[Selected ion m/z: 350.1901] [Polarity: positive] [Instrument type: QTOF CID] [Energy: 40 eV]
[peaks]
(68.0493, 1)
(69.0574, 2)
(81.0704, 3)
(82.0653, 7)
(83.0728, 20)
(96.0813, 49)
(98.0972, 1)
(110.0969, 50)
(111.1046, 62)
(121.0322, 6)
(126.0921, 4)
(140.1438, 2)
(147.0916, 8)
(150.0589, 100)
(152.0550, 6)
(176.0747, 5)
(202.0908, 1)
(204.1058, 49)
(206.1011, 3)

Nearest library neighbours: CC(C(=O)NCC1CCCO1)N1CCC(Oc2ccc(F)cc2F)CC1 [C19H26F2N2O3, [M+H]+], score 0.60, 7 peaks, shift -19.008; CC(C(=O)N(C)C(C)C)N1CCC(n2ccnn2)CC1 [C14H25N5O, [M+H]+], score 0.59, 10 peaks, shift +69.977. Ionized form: [M+H]+. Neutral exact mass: 349.1824. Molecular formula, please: C18H27N3O2S. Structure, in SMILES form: CCc1nc2ccccc2n1C1CCN(CCS(=O)(=O)CC)CC1.
